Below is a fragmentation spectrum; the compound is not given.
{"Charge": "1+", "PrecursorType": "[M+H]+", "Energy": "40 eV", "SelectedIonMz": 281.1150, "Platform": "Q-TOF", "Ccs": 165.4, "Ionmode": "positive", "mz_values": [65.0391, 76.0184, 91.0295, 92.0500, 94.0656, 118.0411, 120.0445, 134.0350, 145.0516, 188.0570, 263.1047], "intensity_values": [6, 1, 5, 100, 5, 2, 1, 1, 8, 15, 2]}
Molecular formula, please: C14H12N6O. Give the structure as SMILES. Cc1cccc(C(=O)Nc2ccc(-n3cncn3)cn2)n1.
